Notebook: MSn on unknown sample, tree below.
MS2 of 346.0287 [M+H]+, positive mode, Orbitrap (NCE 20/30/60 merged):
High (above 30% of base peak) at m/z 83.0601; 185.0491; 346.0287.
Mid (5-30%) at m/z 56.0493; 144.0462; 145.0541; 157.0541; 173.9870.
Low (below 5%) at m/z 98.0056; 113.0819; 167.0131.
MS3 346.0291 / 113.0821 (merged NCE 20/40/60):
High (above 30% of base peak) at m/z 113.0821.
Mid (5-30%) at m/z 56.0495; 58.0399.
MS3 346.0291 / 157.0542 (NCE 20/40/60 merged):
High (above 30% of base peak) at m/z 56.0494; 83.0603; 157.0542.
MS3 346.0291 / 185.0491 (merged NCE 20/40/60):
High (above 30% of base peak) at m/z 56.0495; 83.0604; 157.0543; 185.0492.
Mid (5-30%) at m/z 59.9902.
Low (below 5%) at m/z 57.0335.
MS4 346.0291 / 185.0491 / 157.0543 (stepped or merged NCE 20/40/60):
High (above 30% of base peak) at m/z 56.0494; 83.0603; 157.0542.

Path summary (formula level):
C12H14Cl2N5OS+, minus C8H5Cl2NOS gives C4H9N4+
C12H14Cl2N5OS+, minus C7H5Cl2NO gives C5H9N4S+
C12H14Cl2N5OS+, minus C6H5Cl2N gives C6H9N4OS+, minus CO gives C5H9N4S+
{"formula": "C12H13Cl2N5OS", "smiles": "CCc1nnc(SCC(=O)Nc2cc(Cl)cc(Cl)c2)n1N"}
